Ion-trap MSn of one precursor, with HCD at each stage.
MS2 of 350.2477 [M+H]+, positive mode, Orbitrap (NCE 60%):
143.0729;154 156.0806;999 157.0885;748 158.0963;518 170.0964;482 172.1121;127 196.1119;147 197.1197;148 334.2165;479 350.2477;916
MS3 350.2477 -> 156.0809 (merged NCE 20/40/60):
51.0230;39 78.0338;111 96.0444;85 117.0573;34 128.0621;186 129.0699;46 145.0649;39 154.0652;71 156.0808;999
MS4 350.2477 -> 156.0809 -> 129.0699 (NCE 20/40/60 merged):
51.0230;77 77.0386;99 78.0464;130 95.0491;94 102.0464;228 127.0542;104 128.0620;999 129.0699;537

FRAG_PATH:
C24H32NO+ -(C13H22O)-> C11H10N+ -(CHN)-> C10H9+
{"formula": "C24H31NO", "smiles": "C12(C)CCC3C(CC=C4CC(O)CCC43C)C1CC=C2c1cccnc1", "name": "Abiraterone"}
